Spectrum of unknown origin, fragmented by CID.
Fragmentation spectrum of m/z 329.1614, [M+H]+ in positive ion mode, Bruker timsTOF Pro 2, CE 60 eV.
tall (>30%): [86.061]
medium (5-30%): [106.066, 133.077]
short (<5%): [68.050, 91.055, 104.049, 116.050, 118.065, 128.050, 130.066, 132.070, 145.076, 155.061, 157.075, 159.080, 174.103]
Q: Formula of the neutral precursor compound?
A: C17H20N4O3
Q: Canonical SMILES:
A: CC(=O)N1CCOC(C(=O)Nc2cn(C)nc2-c2ccccc2)C1
